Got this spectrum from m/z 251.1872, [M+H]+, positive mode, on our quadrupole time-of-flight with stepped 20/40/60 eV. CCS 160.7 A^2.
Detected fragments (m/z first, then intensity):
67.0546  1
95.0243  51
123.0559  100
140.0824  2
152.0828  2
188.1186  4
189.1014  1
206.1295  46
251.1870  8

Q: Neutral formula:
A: C13H22N4O
Q: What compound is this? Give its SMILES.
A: CCn1ccc(C(=O)NCC(C2CC2)N(C)C)n1
